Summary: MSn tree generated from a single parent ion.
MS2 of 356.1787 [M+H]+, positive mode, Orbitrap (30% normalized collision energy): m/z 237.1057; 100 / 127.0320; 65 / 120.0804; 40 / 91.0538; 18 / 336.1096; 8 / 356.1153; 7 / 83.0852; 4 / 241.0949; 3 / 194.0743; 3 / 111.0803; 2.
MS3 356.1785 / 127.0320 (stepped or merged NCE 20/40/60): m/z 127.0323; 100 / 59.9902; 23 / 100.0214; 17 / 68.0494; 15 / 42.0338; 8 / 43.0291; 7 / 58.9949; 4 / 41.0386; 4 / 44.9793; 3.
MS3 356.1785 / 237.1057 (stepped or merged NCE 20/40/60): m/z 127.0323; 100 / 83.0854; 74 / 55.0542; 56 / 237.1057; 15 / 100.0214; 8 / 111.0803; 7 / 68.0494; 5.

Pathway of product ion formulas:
C20H26N3OS+, minus C15H19NO gives C5H7N2S+
C20H26N3OS+, minus C8H9N gives C12H17N2OS+
1. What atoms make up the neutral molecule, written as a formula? C20H25N3OS
2. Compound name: N-{5-BENZYL-4H,5H,6H,7H-[1,3]THIAZOLO[5,4-C]PYRIDIN-2-YL}CYCLOHEXANECARBOXAMIDE
3. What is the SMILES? O=C(Nc1nc2c(s1)CN(Cc1ccccc1)CC2)C1CCCCC1
